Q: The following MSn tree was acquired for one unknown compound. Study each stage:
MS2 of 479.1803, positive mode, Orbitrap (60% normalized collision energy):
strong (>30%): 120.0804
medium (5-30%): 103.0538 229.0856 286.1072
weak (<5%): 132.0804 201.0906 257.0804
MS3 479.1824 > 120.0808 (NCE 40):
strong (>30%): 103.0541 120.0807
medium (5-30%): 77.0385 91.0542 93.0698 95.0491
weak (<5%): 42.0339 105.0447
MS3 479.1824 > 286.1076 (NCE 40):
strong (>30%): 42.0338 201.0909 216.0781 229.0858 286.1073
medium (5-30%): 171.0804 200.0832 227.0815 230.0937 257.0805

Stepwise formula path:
C26H27N2O7+ -(C18H17NO7)-> C8H10N+
C26H27N2O7+ -(C10H11NO3)-> C16H16NO4+
1. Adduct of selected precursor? [M+H]+
2. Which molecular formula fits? C26H26N2O7
3. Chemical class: Carboxylic acids and derivatives
4. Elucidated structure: O=C(COc1ccc2c3c(c(=O)oc2c1)CCCC3)NCC(=O)NC(Cc1ccccc1)C(=O)O
5. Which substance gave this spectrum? EiM07-17378
